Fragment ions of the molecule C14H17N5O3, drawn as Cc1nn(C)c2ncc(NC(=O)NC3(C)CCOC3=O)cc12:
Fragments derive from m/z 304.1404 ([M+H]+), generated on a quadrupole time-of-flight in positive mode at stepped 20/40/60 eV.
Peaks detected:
strong (>30%): 189.078 [C9H9N4O+] 304.141 [C14H18N5O3+]
medium (5-30%): 119.025 148.051 231.125 [C12H15N4O+] 258.099 [C12H12N5O2+] 259.106
weak (<5%): 174.054 203.130
Ion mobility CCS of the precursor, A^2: 173.1
